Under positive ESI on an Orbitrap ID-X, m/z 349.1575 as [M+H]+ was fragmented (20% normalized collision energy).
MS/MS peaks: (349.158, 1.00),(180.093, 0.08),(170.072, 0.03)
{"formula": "C16H18F2N6O", "precursor_ion": "C16H19F2N6O+", "fragments": "180.093 C9H11FN3+", "smiles": "O=c1[nH]c(N2CCN(c3ncnc(C4CC4)c3F)CC2)nc(C)c1F"}
